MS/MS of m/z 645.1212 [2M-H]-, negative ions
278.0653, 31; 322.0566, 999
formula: C12H15F2NO5S
instrument: Bruker timsTOF Pro 2
collision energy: 20 eV
ccs: 232.7
